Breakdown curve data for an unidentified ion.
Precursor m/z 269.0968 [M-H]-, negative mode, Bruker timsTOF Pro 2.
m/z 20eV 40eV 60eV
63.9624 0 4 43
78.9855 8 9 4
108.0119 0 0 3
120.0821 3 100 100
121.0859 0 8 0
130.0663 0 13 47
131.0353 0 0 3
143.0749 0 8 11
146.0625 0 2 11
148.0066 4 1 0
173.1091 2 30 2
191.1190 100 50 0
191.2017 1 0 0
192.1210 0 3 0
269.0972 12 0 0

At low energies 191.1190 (C11H15N2O-) dominates the spectrum; 120.0821 (C8H10N-) does so at high energies.
- Annotated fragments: 191.1190 C11H15N2O-; 173.1091 C11H13N2-; 146.0625 C9H8NO-; 143.0749 C10H9N-; 130.0663 C9H8N-; 120.0821 C8H10N-; 63.9624 O2S-
- Molecular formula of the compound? C12H18N2O3S
- Canonical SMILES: Cc1cccc(C)c1NC(=O)CN(C)S(C)(=O)=O
